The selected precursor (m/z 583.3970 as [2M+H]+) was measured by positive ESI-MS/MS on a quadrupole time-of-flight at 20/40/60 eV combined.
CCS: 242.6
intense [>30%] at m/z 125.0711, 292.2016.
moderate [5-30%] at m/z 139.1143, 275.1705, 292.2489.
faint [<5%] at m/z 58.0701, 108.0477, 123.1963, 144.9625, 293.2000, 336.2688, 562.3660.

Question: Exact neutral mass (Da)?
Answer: 291.1947
Question: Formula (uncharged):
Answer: C16H25N3O2
Question: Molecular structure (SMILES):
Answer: NCC(C(=O)NCc1cncc(O)c1)C1CCCCCC1
